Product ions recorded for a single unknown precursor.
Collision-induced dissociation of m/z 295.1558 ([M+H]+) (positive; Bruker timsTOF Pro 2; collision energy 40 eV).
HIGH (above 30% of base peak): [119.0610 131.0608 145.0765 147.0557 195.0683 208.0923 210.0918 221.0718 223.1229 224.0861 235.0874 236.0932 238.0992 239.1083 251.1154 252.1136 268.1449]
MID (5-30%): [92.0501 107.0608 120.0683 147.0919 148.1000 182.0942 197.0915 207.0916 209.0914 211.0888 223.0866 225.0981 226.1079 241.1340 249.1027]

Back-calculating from [M+H]+, 295.1558 - 1.0073 yields a neutral mass of 294.1485 Da.
The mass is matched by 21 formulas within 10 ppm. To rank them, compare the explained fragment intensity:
C17H18N4O +1.6 ppm, 87%
C10H15FN10 +6.8 ppm, 84%
C14H19FN4O2 -2.3 ppm, 62%
C12H18F4N4 +6.0 ppm, 60%
No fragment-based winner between C17H18N4O and C10H15FN10; C17H18N4O is assigned (+1.6 ppm, RDBE 11).
Reading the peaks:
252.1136 C15H14N3O+, loss of C2H5N
238.0992 C14H12N3O+, loss of C3H7N
236.0932 C15H12N2O+, loss of C2H7N2
235.0874 C15H11N2O+, loss of C2H8N2
221.0718 C14H9N2O+, loss of C3H10N2
195.0683 C11H7N4+, loss of C6H12O
119.0610 C7H7N2+, loss of C10H12N2O
Assigned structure CN1CCN(C(=O)c2cncnc2C2CC2)c2ccccc21; molecular formula C17H18N4O.
